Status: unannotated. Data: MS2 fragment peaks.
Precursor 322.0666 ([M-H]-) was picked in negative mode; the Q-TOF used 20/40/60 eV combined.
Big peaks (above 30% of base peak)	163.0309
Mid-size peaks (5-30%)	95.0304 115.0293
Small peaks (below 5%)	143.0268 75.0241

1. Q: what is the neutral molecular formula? C14H14FN3O3S
2. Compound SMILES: O=C(NCc1noc(-c2ccccc2F)n1)C1(O)CCSC1
3. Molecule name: N-{[5-(2-fluorophenyl)-1,2,4-oxadiazol-3-yl]methyl}-3-hydroxythiolane-3-carboxamide
